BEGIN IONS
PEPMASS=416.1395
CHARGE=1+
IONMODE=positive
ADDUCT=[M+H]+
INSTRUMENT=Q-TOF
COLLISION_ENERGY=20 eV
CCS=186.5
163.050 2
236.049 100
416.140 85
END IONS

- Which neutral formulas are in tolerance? C20H22F4NO2P (-0.5 ppm), C19H21N5O4S (+1.9 ppm), C19H26FNO4S2 (+8.4 ppm); 171 CHNOPSFCl formulas within 10 ppm
- Give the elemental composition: C19H21N5O4S
- How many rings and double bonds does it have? 12
- Can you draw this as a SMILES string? Cc1occc1-c1nnc(SCC(=O)N2CCN(C(=O)c3ccco3)CC2)n1C
